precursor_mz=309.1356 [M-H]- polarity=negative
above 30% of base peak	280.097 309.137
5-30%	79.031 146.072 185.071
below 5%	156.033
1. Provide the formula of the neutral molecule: C17H18N4O2
2. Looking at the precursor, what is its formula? C17H17N4O2-
3. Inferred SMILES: CCOc1ccc(NC(=O)c2cnn(C)c2-n2cccc2)cc1
4. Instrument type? Bruker timsTOF Pro 2
5. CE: 20 eV
6. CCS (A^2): 181.3
